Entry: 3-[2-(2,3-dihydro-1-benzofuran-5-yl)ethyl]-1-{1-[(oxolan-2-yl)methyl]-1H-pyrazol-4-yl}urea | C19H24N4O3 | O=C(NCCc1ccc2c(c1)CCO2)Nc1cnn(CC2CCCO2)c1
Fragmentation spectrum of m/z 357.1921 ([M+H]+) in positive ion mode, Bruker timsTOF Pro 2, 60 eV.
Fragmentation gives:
[
77.0391=80
91.0548=699
103.0548=91
107.0494=349
110.0353=104
117.0705=162
119.0860=338
122.0353=88
127.0546=171
128.0622=403
132.0575=263
147.0809=999
]
